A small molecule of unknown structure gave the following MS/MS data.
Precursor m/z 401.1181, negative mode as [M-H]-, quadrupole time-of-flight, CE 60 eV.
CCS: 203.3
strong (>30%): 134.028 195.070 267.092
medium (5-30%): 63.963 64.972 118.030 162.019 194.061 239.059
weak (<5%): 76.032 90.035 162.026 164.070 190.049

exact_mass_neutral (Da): 402.1249. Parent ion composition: C20H21N2O5S-. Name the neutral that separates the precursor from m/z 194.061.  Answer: C7H13NO4S. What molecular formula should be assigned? C20H22N2O5S. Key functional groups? ester, amide, sulfonamide, benzene ring, pyrrolidine. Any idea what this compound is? ethyl 4-[3-(pyrrolidine-1-sulfonyl)benzamido]benzoate. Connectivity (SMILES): O=C(Nc1ccc(C(=O)OCC)cc1)c1cccc(S(=O)(=O)N2CCCC2)c1.
